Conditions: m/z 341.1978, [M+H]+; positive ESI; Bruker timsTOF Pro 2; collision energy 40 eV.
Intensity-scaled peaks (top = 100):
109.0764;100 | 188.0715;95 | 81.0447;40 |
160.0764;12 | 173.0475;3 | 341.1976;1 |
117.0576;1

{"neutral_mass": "340.1899", "precursor_ion": "C19H25N4O2+", "fragments": "188.0715 C11H10NO2+, 109.0764 C6H9N2+, 81.0447 C4H5N2+", "formula": "C19H24N4O2", "rdbe": "10", "smiles": "CCN(Cc1cnn(CC)c1)C(=O)c1ccc2c(c1)C(C)(C)C(=O)N2", "name": "N-ethyl-N-[(1-ethyl-1H-pyrazol-4-yl)methyl]-3,3-dimethyl-2-oxo-2,3-dihydro-1H-indole-5-carboxamide"}
